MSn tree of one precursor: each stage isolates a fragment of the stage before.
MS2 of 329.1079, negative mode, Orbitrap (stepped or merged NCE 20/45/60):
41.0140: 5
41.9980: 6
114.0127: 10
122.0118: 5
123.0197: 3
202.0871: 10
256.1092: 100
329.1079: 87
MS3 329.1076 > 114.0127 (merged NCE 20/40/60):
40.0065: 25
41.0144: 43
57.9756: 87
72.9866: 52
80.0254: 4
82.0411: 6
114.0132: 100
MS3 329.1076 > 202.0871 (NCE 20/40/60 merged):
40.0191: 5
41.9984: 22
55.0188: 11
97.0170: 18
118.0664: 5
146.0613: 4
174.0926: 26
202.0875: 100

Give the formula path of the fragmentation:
C16H17N4O2S- -(C13H13NO2)-> C3H4N3S-
C16H17N4O2S- -(C4H5N3S)-> C12H12NO2-
adduct: [M-H]-
formula: C16H18N4O2S
smiles: Cc1nnc(NC(=O)C2CC(=O)N(C(C)c3ccccc3)C2)s1
name: N-(5-methyl-1,3,4-thiadiazol-2-yl)-5-oxo-1-(1-phenylethyl)pyrrolidine-3-carboxamide
